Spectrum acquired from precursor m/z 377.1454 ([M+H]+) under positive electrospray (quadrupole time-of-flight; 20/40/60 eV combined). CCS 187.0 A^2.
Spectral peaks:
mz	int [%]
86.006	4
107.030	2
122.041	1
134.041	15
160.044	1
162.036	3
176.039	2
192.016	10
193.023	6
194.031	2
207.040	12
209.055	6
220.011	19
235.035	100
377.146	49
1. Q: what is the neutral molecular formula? C18H21FN4O2S
2. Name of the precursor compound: N-(1-acetylpiperidin-4-yl)-1-(4-fluorophenyl)-2-(methylsulfanyl)-1H-imidazole-5-carboxamide
3. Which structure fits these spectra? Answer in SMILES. S(C)c1ncc(C(=O)NC2CCN(C(C)=O)CC2)n1-c1ccc(F)cc1
